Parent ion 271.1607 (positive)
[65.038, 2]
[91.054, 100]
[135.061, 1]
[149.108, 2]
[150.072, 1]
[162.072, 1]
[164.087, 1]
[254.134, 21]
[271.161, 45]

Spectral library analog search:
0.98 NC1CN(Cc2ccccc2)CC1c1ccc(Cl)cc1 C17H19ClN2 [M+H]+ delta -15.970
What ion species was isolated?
[M+H]+
What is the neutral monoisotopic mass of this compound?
270.1532
Which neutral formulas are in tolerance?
C17H19FN2 (+0.7 ppm), C7H17F3N8 (+2.2 ppm), C14H20F2N2O (-3.5 ppm); 5 CHNOPSFCl formulas within 5 ppm
Molecular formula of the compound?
C17H19FN2
Q: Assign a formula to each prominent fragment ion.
254.134 C17H17FN+; 91.054 C7H7+
What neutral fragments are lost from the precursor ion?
H3N (ammonia) to 254.134
Top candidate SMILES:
NC1CN(Cc2ccccc2)CC1c1ccc(F)cc1
Instrument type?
Orbitrap ID-X
Energy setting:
merged NCE 20/30/60
